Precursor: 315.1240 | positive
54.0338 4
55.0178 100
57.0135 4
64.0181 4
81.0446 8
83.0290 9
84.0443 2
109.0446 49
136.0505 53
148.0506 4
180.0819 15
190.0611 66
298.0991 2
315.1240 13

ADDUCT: [M+H]+
NEUTRAL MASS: 314.1179
FORMULA: C16H15FN4O2
GROUPS: amide; benzene ring; pyrazole; aryl fluoride
SMILES: c1cc(CNC(=O)CCn2ccn3nccc3c2=O)ccc1F
INSTRUMENT: Orbitrap ID-X, MSn scans merged into one pseudo-MS2
COLLISION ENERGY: merged NCE 15/20/40/60
